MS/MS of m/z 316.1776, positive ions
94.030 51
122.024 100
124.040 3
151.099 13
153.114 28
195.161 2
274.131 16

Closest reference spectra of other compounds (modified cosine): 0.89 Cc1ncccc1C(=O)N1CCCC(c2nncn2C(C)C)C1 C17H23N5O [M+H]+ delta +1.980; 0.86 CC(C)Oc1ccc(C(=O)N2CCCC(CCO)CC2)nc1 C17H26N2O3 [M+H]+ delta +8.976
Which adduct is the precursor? [M+H]+
Anyone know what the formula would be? C16H21N5O2
Which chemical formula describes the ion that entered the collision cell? C16H22N5O2+
Major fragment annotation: 274.131 C13H16N5O2+, 153.114 C7H13N4+, 151.099 C7H11N4+, 122.024 C6H4NO2+, 94.030 C5H4NO+
Which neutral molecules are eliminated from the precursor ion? C3H6 (propene) to 274.131
What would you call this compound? 5-{4-[4-(propan-2-yl)-4H-1,2,4-triazol-3-yl]piperidine-1-carbonyl}pyridin-3-ol
Report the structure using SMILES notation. CC(C)n1cnnc1C1CCN(C(=O)c2cncc(O)c2)CC1
Which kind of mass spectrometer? Bruker timsTOF Pro 2
Which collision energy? 40 eV
Collision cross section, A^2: 176.0
